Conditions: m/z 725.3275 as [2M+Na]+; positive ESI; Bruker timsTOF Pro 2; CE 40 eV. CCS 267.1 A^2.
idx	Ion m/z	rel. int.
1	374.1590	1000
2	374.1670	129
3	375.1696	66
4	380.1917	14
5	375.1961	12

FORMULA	C19H21N5O2
